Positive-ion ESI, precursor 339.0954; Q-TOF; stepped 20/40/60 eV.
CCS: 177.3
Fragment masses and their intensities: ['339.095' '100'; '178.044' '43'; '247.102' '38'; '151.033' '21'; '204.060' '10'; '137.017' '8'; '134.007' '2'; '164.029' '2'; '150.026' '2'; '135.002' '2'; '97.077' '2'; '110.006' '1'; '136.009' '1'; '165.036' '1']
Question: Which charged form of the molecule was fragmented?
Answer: [M+H]+
Question: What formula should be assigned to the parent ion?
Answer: C14H19N4O2S2+
Question: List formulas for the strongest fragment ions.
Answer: 247.102 C12H15N4S+; 204.060 C10H10N3S+; 178.044 C8H8N3S+; 151.033 C7H7N2S+; 137.017 C6H5N2S+
Question: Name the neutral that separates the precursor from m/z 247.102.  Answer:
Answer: C2H4O2S
Question: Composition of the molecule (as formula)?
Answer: C14H18N4O2S2
Question: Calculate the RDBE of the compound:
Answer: 8
Question: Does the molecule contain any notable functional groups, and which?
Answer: tertiary amine; aniline nitrogen; piperazine; thiophene; pyrimidine
Question: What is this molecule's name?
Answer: 3-(4-{thieno[3,2-d]pyrimidin-4-yl}piperazin-1-yl)-1lambda6-thiolane-1,1-dione
Question: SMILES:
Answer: O=S1(=O)CCC(N2CCN(c3ncnc4ccsc34)CC2)C1
